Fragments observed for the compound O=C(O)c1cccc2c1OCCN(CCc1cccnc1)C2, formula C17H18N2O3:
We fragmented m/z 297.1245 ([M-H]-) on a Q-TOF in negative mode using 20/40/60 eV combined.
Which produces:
[
(92.0509,0.28)
(93.0348,0.31)
(106.0426,0.05)
(116.0511,0.04)
(148.0770,0.38)
(160.0770,0.03)
(253.1349,1.00)
(297.1246,0.17)
]
CCS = 178.4
